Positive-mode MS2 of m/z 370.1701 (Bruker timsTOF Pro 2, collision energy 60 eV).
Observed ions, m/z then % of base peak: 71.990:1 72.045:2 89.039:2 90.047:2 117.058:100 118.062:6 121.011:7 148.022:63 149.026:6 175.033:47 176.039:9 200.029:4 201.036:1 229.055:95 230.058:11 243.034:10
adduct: [M+H]+
candidate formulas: C19H23N5OS (+1.3 ppm), C16H30ClFNO3P (-2.1 ppm), C16H33ClNO2PS (-8.1 ppm); 62 CHNOPSFCl formulas within 10 ppm
formula: C19H23N5OS
groups: amide; benzene ring; imidazole
smiles: CN(C)C(=O)C1(CNc2nn3cc(-c4ccccc4)nc3s2)CCCC1
